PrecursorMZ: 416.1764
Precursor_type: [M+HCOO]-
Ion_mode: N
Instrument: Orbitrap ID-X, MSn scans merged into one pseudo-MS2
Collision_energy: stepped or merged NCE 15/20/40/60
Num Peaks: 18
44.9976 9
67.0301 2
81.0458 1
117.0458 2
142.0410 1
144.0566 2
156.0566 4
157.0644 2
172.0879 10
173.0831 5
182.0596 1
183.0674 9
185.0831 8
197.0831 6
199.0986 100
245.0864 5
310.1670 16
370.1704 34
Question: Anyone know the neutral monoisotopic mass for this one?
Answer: 371.1780
Question: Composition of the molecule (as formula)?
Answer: C19H25N5OS
Question: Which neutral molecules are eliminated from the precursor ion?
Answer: CH2O2 (formic acid from the adduct) to 370.1704
Question: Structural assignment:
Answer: O=C(Cn1ccnc1-c1ccnc(N2CCSCC2)c1)NC1CCCC1
